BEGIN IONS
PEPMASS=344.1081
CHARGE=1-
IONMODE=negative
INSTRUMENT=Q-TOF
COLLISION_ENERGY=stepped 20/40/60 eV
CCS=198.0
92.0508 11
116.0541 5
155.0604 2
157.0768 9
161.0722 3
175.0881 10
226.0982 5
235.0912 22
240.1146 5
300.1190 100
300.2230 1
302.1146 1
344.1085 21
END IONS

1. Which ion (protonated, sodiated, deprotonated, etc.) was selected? [M-H]-
2. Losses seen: CO2 (carbon dioxide) to 300.1190
3. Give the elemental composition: C17H19N3O3S
4. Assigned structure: O=C(O)c1cnn(-c2ccc(C(=O)N3CCSC(C)C3)cc2)c1C
5. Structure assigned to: 5-methyl-1-[4-(2-methylthiomorpholine-4-carbonyl)phenyl]-1H-pyrazole-4-carboxylic acid
